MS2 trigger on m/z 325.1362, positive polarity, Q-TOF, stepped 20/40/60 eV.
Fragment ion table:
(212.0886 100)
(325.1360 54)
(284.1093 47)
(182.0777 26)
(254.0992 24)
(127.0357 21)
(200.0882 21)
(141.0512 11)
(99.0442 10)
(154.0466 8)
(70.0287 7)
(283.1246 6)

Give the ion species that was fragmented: [M+H]+. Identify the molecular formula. C16H18F2N2O3. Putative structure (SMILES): CC(=O)N1CC(C(=O)N2CCOC(c3ccc(F)c(F)c3)C2)C1.
